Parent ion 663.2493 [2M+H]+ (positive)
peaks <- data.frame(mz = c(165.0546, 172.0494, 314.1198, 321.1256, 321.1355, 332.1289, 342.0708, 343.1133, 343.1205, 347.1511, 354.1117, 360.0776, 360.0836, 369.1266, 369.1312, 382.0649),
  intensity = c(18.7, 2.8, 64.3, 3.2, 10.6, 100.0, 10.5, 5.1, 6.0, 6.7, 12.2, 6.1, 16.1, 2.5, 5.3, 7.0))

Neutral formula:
C18H18FNO4
Compound:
4-{[2-(2-fluorophenyl)propanamido]methyl}-2-methoxybenzoic acid
Resolved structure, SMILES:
COc1cc(CNC(=O)C(C)c2ccccc2F)ccc1C(=O)O
MS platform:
Bruker timsTOF Pro 2
Which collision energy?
20/40/60 eV combined
CCS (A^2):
245.8
